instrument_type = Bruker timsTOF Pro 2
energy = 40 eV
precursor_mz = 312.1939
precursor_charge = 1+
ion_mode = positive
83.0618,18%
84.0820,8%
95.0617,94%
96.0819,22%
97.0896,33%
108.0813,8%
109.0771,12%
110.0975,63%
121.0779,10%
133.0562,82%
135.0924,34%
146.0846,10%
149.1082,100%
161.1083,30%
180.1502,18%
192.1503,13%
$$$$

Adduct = [M+H]+
Formula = C16H21N7
Fragments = 149.1082 C9H13N2+, 110.0975 C7H12N+, 95.0617 C5H7N2+
Rdbe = 10
Smiles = CN1CCCC(CNc2nccnc2C#N)C1c1ccnn1C
